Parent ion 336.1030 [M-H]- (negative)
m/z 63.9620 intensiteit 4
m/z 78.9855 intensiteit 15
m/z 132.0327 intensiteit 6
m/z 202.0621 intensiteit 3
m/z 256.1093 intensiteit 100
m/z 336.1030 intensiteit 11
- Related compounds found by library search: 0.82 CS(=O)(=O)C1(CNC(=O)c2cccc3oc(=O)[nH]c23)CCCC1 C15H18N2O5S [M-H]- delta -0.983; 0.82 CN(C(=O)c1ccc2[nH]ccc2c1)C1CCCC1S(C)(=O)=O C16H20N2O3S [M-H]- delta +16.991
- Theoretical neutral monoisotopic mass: 337.1096
- Formula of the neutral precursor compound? C15H19N3O4S
- Major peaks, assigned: 256.1093 C14H14N3O2-, 132.0327 C7H4N2O-, 78.9855 CH3O2S-
- Translate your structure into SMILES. CS(=O)(=O)C1CCCN(C(=O)c2ccc3[nH]c(=O)[nH]c3c2)CC1
- MS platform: Orbitrap ID-X
- Which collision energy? NCE 45%
